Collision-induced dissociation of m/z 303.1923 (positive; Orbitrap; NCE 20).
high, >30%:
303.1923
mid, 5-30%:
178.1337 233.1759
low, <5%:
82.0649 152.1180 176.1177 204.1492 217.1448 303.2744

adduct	[M+H]+
neutral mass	302.1855
formula	C15H22N6O
smiles	CC(C)(C)c1ccc(N2CCN(Cc3ncon3)CC2)nn1
